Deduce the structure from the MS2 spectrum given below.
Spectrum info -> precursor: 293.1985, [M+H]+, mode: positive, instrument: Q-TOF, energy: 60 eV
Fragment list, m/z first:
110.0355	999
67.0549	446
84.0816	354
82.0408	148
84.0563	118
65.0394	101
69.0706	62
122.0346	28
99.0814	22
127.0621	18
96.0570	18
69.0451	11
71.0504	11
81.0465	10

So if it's [M+H]+, the molecule itself is 293.1985 - 1.0073 = 292.1912 Da.
At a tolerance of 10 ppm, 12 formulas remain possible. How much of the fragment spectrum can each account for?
C12H25FN4O3 +0.5 ppm, 99%
C13H29N2O3P -1.2 ppm, 96%
C15H24N4O2 +4.4 ppm, 100%
Tie-break: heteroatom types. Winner C15H24N4O2 (+4.4 ppm, RDBE 6); runner-up C12H25FN4O3 needs more element kinds.
Fragment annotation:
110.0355 C4H4N3O+, loss of C11H21NO
84.0816 C5H10N+, loss of C10H15N3O2
84.0563 C3H6N3+, loss of C12H19NO2
82.0408 C3H4N3+, loss of C12H21NO2
69.0706 C5H9+, loss of C10H16N4O2
67.0549 C5H7+, loss of C10H18N4O2
65.0394 C5H5+, loss of C10H20N4O2
These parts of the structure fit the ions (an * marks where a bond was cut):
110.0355 *C(=O)Nc1cnn(*)c1
84.0816 *CC1(N*)CCC1
84.0563 *Nc1cnn(*)c1
82.0408 *Nc1cnn(*)c1
Conclusion: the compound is COCC1(NC(=O)Nc2cnn(C(C)C3CC3)c2)CCC1, formula C15H24N4O2.
Remember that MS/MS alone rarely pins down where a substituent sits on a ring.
